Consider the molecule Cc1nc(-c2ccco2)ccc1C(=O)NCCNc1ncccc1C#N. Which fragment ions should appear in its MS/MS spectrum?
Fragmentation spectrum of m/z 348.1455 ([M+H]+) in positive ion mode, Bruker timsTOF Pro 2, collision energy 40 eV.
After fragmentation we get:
203.082;46 [C11H11N2O2+], 186.056;1000 [C11H8NO2+], 158.061;628 [C10H8NO+], 146.072;48 [C8H8N3+], 140.050;65 [C10H6N+], 131.050;73, 130.066;255 [C9H8N+], 103.055;144
